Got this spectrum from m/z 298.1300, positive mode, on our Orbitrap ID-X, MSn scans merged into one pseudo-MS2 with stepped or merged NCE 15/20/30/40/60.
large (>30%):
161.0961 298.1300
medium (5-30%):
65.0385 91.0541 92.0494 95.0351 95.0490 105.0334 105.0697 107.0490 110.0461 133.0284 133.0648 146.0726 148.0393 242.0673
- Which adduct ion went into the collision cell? [M+H]+
- What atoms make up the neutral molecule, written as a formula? C15H15N5O2
- Major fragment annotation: 242.0673 C11H8N5O2+; 161.0961 C11H13O+; 146.0726 C10H10O+; 133.0648 C9H9O+; 107.0490 C7H7O+; 105.0334 C7H5O+; 91.0541 C7H7+; 65.0385 C5H5+
- Putative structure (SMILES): CC1(C)CC(c2nc(-c3ncn[nH]3)no2)c2ccccc2O1
